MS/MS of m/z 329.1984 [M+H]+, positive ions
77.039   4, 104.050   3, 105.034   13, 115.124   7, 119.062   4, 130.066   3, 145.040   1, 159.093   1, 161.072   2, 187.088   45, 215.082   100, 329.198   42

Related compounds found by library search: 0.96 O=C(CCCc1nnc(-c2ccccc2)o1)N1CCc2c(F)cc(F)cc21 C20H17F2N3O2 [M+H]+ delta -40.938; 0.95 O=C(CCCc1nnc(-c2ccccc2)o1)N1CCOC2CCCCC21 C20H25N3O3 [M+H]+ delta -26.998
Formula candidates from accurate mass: C17H29ClN2O2 (-1.9 ppm), C10H26ClFN8O (+2.8 ppm), C18H24N4O2 (+3.6 ppm), C18H32OS2 (+5.1 ppm); 27 CHNOPSFCl formulas within 10 ppm
Proposed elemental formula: C18H24N4O2
What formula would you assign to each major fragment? 215.082 C12H11N2O2+; 187.088 C11H11N2O+; 119.062 C7H7N2+; 115.124 C6H15N2+; 77.039 C6H5+
SMILES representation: CC1CN(C)CCN1C(=O)CCCc1nnc(-c2ccccc2)o1
Instrument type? Bruker timsTOF Pro 2
Energy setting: 20/40/60 eV combined
Collision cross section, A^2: 175.5
